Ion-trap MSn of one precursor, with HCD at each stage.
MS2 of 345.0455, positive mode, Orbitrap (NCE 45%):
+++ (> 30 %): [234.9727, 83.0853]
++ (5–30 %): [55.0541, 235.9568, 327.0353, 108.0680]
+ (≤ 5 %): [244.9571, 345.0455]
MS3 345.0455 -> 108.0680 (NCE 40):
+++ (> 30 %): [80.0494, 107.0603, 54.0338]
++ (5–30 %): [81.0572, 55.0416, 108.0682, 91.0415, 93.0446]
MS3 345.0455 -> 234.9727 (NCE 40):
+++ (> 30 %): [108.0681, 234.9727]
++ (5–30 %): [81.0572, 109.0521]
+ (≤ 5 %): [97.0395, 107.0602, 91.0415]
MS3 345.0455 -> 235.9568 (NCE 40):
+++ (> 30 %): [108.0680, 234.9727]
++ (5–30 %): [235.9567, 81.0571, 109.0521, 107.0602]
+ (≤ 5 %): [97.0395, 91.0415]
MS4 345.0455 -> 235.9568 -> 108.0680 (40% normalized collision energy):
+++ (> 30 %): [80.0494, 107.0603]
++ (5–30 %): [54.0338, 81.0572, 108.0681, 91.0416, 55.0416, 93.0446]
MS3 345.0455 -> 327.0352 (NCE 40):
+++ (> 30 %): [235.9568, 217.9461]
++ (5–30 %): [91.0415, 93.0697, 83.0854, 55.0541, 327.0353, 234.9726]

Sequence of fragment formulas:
C13H18IN2O+ -(C7H10IO)-> C6H8N2+
C13H18IN2O+ -(C7H10O)-> C6H8IN2+
C13H18IN2O+ -(H2O)-> C13H16IN2+
Q: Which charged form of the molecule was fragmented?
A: [M+H]+
Q: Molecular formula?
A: C13H17IN2O
Q: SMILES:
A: Cc1nc(NC(=O)C2CCCCC2)ccc1I
Q: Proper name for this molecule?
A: N-(5-iodo-6-methylpyridin-2-yl)cyclohexanecarboxamide
